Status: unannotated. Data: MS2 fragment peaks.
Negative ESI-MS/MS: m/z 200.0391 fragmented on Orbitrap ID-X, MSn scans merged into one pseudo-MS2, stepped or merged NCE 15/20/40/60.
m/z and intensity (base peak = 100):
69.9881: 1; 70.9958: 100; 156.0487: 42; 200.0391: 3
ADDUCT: [M-H]-
NEUTRAL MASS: 201.0460
PRECURSOR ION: C8H10NO3S-
FRAGMENTS: 156.0487 C7H10NOS-
NEUTRAL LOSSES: CO2 (carbon dioxide) to 156.0487
FORMULA: C8H11NO3S
RDBE: 4
GROUPS: carboxylic acid; methoxy; thiazole
SMILES: COC(C)c1nc(C)c(C(=O)O)s1
